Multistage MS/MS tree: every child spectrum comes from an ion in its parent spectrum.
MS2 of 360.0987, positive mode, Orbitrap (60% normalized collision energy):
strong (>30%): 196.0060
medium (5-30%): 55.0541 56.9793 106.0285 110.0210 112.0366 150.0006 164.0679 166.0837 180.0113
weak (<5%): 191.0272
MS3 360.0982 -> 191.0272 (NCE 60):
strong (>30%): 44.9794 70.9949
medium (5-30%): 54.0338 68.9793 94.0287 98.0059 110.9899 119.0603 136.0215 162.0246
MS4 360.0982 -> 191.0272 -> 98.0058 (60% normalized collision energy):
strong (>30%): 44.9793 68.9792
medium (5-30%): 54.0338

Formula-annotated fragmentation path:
C15H17F3N3O2S+ -(C6H10F3NO)-> C9H7N2OS+
Q: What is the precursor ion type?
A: [M+H]+
Q: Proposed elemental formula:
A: C15H16F3N3O2S
Q: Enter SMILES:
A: N1(CC(F)(F)F)CCC(CNC(=O)c2csc(-c3ccoc3)n2)C1
Q: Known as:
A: 2-(furan-3-yl)-N-{[1-(2,2,2-trifluoroethyl)pyrrolidin-3-yl]methyl}-1,3-thiazole-4-carboxamide
